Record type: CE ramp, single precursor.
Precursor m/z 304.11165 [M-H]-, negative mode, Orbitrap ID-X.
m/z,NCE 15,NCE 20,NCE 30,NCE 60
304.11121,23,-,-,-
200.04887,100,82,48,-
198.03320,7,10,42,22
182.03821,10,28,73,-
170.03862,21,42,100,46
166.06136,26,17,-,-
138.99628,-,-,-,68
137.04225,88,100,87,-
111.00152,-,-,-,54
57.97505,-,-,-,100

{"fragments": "200.04887 C7H10N3O2S-; 170.03862 C6H8N3OS-; 166.06136 C7H8N3O2-", "formula": "C15H19N3O2S", "smiles": "CNC(=O)Cn1c(CO)cnc1SCc1ccccc1C"}
